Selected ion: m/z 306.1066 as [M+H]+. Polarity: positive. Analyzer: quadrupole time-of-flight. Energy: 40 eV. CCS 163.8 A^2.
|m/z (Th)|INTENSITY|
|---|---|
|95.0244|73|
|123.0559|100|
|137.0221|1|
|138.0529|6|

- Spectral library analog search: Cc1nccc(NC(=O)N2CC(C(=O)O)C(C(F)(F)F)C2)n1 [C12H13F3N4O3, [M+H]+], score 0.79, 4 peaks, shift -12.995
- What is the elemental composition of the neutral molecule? C12H14F3N3O3
- What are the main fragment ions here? 138.0529 C5H7F3N+; 95.0244 C4H3N2O+
- Proposed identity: (3S,4S)-1-(1-ethyl-1H-pyrazole-4-carbonyl)-4-(trifluoromethyl)pyrrolidine-3-carboxylic acid
- Resolved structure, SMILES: CCn1cc(C(=O)N2CC(C(=O)O)C(C(F)(F)F)C2)cn1
